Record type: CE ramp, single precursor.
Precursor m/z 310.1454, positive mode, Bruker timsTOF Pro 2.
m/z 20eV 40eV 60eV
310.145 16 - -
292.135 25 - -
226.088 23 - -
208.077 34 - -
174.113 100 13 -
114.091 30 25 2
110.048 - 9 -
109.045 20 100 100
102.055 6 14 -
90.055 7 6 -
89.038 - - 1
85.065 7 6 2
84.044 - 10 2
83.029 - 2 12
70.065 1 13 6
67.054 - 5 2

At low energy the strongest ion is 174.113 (C8H16NO3+), but at high energy 109.045 (C7H6F+) outgrows it.
Which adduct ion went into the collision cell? [M+H]+
Peak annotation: 292.135 C16H19FNO3+, 226.088 C11H13FNO3+, 208.077 C11H11FNO2+, 174.113 C8H16NO3+, 114.091 C6H12NO+, 109.045 C7H6F+, 102.055 C4H8NO2+, 84.044 C4H6NO+
Assigned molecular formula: C16H20FNO4
Output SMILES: c1cc(F)ccc1CC(=O)N(CCC(=O)O)C1CCOCC1
